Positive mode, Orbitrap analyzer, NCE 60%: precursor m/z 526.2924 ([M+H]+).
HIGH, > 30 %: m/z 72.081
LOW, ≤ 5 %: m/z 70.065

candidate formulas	C30H35N7O2 (-0.2 ppm), C24H40ClF4N5O (-1.2 ppm), C24H41Cl2N9 (-2.0 ppm), C26H44Cl2F3N3 (-2.5 ppm), C26H43ClF3NO4 (+3.5 ppm); 95 CHNOPSFCl formulas within 5 ppm
formula	C30H35N7O2
precursor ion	C30H36N7O2+
name	Almonertinib
smiles	C=CC(=O)Nc1cc(Nc2nccc(-c3cn(C4CC4)c4ccccc34)n2)c(OC)cc1N(C)CCN(C)C
